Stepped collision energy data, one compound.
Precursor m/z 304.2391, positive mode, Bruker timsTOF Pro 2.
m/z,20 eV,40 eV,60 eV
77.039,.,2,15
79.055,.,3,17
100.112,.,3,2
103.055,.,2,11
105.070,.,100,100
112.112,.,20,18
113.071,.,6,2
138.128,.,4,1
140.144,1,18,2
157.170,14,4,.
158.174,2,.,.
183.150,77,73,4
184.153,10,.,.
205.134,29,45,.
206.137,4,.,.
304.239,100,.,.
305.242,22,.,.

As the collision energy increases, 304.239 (C18H30N3O+) gives way to 105.070 (C8H9+) as the dominant ion.
{"adduct": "[M+H]+", "formula": "C18H29N3O", "smiles": "N1(CCCNC(=O)NCc2cccc(C)c2)CCCC(C)C1", "name": "1-[(3-methylphenyl)methyl]-3-[3-(3-methylpiperidin-1-yl)propyl]urea"}
